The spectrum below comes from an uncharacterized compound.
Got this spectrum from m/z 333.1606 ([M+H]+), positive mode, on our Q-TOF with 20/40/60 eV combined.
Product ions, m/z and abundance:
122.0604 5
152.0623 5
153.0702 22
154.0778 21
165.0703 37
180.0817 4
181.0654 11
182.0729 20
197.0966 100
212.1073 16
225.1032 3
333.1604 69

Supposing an [M+H]+ ion, M works out to 333.1606 - 1.0073 = 332.1533 Da.
53 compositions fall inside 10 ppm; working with C21H20N2O2 (+2.5 ppm; RDBE 13).
What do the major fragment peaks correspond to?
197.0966 C14H13O+, loss of C7H8N2O
182.0729 C13H10O+, loss of C8H11N2O
165.0703 C13H9+, loss of C8H12N2O2
154.0778 C12H10+, loss of C9H11N2O2
153.0702 C12H9+, loss of C9H12N2O2
Which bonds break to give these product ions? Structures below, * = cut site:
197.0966 *C(c1ccccc1)c1ccc(OC)cc1
182.0729 *Oc1ccc(C(*)c2ccccc2)cc1
165.0703 *c1ccc(C(*)c2ccccc2)cc1
Which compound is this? N-[(4-methoxyphenyl)(phenyl)methyl]-6-methylpyridine-3-carboxamide, C21H20N2O2, SMILES COc1ccc(C(NC(=O)c2ccc(C)nc2)c2ccccc2)cc1.
